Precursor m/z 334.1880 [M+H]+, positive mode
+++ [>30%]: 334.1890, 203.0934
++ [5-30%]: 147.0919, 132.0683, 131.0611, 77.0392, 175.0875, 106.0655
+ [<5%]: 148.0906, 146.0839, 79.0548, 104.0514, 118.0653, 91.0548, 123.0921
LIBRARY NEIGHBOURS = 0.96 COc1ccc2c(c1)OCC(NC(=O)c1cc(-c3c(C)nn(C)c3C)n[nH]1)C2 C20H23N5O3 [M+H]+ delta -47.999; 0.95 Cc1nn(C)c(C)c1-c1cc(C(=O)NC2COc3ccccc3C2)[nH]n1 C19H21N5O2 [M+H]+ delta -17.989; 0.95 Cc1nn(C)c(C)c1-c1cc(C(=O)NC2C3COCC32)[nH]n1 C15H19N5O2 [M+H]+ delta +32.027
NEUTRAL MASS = 333.1801
FORMULA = C16H23N5O3
FRAGMENTS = 203.0934 C10H11N4O+, 79.0548 C6H7+
RDBE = 8
SMILES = COC1CCOCC1NC(=O)c1cc(-c2c(C)nn(C)c2C)n[nH]1
NAME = rac-N-[(3R,4R)-4-methoxyoxan-3-yl]-1',3',5'-trimethyl-1H,1'H-[3,4'-bipyrazole]-5-carboxamide
INSTRUMENT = Bruker timsTOF Pro 2
COLLISION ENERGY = 20/40/60 eV combined
CCS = 192.6
